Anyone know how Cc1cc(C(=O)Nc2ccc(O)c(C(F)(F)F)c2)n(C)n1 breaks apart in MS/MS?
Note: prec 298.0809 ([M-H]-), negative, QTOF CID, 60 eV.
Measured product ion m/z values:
5-30%: 126.0162 [C6H2F2N-] 142.0295 | >30%: 87.0111 [C6HN-] 106.0098 107.0175 113.9980 134.0045 [C7HFNO-] 134.0244 [C7H4NO2-] 155.0187 161.9989 [C8HFNO2-] 175.0252 182.0058
Collision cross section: 164.3
